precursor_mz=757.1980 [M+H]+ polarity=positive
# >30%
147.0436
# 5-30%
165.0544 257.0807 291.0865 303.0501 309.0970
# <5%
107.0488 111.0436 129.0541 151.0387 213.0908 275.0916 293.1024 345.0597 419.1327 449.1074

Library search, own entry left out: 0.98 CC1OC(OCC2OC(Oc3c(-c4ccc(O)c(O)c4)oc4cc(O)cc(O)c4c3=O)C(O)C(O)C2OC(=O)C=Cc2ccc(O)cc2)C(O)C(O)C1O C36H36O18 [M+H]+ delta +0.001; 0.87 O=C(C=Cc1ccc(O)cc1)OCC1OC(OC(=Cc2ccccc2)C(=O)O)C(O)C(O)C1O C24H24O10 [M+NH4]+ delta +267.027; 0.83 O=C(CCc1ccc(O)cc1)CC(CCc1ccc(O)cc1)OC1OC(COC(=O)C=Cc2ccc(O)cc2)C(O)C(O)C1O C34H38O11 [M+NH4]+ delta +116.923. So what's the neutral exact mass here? 756.1902. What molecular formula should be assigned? C36H36O18. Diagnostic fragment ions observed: 147.0436 = coumaroyl acylium. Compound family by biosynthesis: Shikimates and Phenylpropanoids / Flavonoids. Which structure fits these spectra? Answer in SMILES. c1(=O)c(OC2OC(C)C(O)C(O)C2OC2OC(COC(=O)C=Cc3ccc(O)cc3)C(O)C(O)C2O)c(-c2ccc(O)c(O)c2)oc2cc(O)cc(O)c12. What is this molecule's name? Quercetin 3-O-[2''-O-(6'''-O-p-coumaroyl)-b-D-glucopyranosyl]-a-L-rhamnopyranoside. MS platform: Orbitrap ID-X. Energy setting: NCE 20.
